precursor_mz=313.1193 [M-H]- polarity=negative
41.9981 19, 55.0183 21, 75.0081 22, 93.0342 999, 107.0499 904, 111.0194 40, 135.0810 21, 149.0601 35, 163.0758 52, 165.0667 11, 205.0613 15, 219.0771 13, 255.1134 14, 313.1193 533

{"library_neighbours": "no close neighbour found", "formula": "C17H18N2O4", "fragments": "111.0194 C4H3N2O2-; 107.0499 C7H7O-; 93.0342 C6H5O-", "groups": "amide; benzene ring", "smiles": "Cc1ccc(OCC(=O)NNC(=O)COc2ccccc2)cc1", "instrument": "Orbitrap ID-X", "collision_energy": "NCE 20/30/60 merged"}
